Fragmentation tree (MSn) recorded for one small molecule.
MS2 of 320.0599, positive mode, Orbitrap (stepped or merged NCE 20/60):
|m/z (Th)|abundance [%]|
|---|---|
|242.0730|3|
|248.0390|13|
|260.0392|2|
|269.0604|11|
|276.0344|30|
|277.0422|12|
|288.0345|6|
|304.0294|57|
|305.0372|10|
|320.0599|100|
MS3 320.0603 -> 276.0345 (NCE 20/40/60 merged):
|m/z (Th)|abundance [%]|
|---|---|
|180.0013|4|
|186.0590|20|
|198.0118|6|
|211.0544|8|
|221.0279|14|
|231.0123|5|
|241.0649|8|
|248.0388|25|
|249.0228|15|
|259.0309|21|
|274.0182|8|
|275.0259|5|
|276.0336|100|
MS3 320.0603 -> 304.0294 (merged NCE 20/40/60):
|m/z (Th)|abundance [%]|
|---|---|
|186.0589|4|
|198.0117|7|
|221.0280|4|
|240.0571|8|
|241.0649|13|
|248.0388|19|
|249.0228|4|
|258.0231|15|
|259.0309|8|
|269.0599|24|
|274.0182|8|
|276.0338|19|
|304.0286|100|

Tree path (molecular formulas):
C15H12ClFN3O2+ -(C2H4O)-> C13H8ClFN3O+
C15H12ClFN3O2+ -(CH4)-> C14H8ClFN3O2+
Adduct: [M+H]+
Formula: C15H11ClFN3O2
Smiles: COc1cc2ncnc(Nc3ccc(F)c(Cl)c3)c2cc1O
